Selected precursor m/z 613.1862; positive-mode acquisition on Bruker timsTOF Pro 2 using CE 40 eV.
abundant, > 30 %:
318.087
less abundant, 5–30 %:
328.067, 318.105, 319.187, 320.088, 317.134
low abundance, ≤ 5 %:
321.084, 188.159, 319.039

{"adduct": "[2M+Na]+", "formula": "C15H18ClNO3"}
